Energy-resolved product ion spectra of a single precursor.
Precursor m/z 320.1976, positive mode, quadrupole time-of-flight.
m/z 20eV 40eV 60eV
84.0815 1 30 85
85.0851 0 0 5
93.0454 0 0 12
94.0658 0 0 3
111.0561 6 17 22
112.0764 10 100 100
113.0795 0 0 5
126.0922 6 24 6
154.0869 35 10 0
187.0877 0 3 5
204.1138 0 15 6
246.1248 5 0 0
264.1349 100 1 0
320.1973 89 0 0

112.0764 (C6H10NO+) becomes the base peak at high energy, while 264.1349 (C13H18N3O3+) holds that role at low energy.
Adduct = [M+H]+
Fragments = 264.1349 C13H18N3O3+, 204.1138 C11H14N3O+, 154.0869 C8H12NO2+, 126.0922 C7H12NO+, 112.0764 C6H10NO+, 111.0561 C5H7N2O+, 93.0454 C5H5N2+, 84.0815 C5H10N+
Formula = C17H25N3O3
Smiles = CC(=O)N1CCCC(C(=O)Nc2ccc(OCC(C)C)nc2)C1
Name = 1-acetyl-N-[6-(2-methylpropoxy)pyridin-3-yl]piperidine-3-carboxamide
